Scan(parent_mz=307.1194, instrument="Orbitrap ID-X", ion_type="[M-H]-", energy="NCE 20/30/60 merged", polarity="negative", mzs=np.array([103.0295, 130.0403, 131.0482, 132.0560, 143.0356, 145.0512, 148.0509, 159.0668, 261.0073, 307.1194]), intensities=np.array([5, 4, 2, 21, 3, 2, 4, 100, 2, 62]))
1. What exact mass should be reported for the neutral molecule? 308.1273
2. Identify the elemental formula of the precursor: C17H15N4O2-
3. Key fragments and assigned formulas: 159.0668 C8H7N4-; 132.0560 C7H6N3-; 130.0403 C7H4N3-
4. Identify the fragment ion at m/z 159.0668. C8H7N4-
5. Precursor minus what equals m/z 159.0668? C9H8O2
6. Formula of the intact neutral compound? C17H16N4O2
7. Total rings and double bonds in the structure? 12
8. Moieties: alcohol; benzene ring; pyridine; pyrimidine
9. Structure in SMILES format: OC(CNc1ncnc2ncccc12)c1ccc2c(c1)CCO2
